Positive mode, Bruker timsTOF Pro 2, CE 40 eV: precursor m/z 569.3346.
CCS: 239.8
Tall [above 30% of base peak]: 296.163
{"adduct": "[2M+Na]+", "formula": "C17H23NO2", "precursor_ion": "C34H46N2NaO4+", "fragments": "296.163 C17H23NNaO2+", "rdbe": "7"}
